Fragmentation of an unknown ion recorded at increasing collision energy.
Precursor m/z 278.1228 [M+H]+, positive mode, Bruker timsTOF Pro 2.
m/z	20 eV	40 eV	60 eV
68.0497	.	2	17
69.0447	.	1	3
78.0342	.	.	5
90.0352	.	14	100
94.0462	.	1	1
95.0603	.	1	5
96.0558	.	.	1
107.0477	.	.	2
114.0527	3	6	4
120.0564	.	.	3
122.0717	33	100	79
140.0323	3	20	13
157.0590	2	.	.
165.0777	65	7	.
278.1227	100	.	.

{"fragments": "165.0777 C7H9N4O+; 140.0323 C4H5F3NO+; 122.0717 C6H8N3+; 68.0497 C4H6N+", "formula": "C10H14F3N5O", "smiles": "c1nc2n(n1)CCCC2NC(=O)N(C)CC(F)(F)F", "name": "3-methyl-1-{5H,6H,7H,8H-[1,2,4]triazolo[1,5-a]pyridin-8-yl}-3-(2,2,2-trifluoroethyl)urea"}
